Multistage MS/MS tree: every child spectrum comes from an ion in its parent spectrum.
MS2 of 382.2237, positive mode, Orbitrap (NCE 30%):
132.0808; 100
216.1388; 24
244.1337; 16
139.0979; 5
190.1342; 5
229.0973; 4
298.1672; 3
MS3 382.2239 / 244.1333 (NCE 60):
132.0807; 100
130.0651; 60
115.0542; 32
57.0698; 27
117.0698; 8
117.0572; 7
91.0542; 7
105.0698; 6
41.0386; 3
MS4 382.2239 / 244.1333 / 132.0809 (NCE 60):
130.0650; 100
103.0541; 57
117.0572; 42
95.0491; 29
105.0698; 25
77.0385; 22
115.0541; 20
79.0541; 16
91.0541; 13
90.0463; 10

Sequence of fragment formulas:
C21H28N5O2+, minus C6H10N4 gives C15H18NO2+, minus C6H8O2 gives C9H10N+
{"adduct": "[M+H]+", "formula": "C21H27N5O2", "smiles": "Cc1nnc2n1CCN(C(=O)C1Cc3ccccc3CN1C(=O)CC(C)C)C2"}
